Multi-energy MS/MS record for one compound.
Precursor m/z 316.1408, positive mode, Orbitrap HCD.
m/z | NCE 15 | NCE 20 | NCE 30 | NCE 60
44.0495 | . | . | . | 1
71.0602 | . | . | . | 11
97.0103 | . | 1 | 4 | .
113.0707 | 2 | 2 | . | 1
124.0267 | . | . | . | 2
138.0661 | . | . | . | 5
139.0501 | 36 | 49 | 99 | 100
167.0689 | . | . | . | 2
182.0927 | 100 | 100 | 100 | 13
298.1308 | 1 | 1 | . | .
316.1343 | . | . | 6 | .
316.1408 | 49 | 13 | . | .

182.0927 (C8H12N3O2+) is most intense at low collision energy but is overtaken by 139.0501 (C6H7N2O2+) at high collision energy.
{"adduct": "[M+H]+", "fragments": "182.0927 C8H12N3O2+, 139.0501 C6H7N2O2+, 71.0602 C3H7N2+", "formula": "C15H17N5O3", "smiles": "COc1nn(C)cc1C(=O)NCCn1cc(-c2ccco2)cn1"}
